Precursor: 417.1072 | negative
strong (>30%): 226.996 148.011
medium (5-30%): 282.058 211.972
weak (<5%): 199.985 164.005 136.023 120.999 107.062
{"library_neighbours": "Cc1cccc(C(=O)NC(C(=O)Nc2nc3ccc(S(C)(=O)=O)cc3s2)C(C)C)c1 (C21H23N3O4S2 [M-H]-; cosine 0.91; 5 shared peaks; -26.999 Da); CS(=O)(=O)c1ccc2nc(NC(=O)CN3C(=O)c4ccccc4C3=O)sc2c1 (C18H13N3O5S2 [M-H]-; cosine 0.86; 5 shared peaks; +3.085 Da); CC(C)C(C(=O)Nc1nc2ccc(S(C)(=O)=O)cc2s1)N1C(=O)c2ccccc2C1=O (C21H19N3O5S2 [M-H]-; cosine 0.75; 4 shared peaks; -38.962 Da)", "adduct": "[M-H]-", "neutral_mass": "418.1133", "formula": "C19H22N4O3S2", "fragments": "211.972 C7H4N2O2S2-, 148.011 C7H4N2S-", "smiles": "CC(C)(C)n1nc(C(=O)Nc2nc3ccc(S(C)(=O)=O)cc3s2)cc1C1CC1", "instrument": "Bruker timsTOF Pro 2", "collision_energy": "60 eV", "ccs": "215.6"}
